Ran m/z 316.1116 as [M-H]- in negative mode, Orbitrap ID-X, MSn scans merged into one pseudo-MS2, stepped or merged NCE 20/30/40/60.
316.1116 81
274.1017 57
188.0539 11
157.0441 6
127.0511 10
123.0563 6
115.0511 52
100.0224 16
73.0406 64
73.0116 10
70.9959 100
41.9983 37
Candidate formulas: C13H17F2N3O4 (+0.5 ppm), C16H19N3O2S (-2.9 ppm), C9H24N3O5PS (+4.6 ppm); 25 CHNOPSFCl formulas within 5 ppm. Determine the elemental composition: C16H19N3O2S. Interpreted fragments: 274.1017 C14H16N3OS-; 115.0511 C4H7N2O2-; 100.0224 C4H6NS-; 73.0406 C2H5N2O-; 41.9983 CNO-. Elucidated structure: CC(=O)NCC(=O)NCc1sc(-c2ccccc2C)nc1C.
